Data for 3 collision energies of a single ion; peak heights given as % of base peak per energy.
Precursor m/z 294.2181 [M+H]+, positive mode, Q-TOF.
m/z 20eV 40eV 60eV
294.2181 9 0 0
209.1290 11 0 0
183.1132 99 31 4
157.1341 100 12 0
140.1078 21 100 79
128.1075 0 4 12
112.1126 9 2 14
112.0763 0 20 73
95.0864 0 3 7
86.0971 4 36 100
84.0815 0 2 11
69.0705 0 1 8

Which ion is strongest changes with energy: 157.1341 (C8H17N2O+) at the low end, 86.0971 (C5H12N+) at the high end.
1. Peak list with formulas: 209.1290 C11H17N2O2+; 183.1132 C9H15N2O2+; 157.1341 C8H17N2O+; 140.1078 C8H14NO+; 128.1075 C7H14NO+; 112.1126 C7H14N+; 112.0763 C6H10NO+; 86.0971 C5H12N+
2. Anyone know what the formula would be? C16H27N3O2
3. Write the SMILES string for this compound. O=C(NCCC(=O)N1CCCCC1)NCCC1=CCCC1
